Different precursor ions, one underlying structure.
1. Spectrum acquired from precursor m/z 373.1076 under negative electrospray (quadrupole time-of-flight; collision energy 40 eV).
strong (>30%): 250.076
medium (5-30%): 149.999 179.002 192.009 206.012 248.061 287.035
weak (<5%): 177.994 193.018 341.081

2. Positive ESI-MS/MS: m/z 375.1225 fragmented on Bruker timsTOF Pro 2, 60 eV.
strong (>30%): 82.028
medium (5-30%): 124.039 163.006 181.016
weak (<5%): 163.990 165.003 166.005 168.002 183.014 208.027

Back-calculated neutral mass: 374.1149 from 373.1076 as [M-H]-; 374.1152 from 375.1225 as [M+H]+.
What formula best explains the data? C18H19ClN4O3. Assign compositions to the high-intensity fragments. from the [M-H]- precursor, 287.035 C13H8ClN4O2-, 250.076 C12H13ClN3O-, 248.061 C12H11ClN3O-, 206.012 C9H5ClN3O-, 179.002 C8H4ClN2O-. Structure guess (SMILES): CCCN(Cc1nc2cc(Cl)ccc2c(=O)[nH]1)C(=O)c1c(C)noc1C.
